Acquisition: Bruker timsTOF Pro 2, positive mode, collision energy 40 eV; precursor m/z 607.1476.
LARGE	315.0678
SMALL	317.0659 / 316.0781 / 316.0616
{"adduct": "[2M+Na]+", "neutral_mass": "292.0794", "formula": "C13H13FN4OS"}
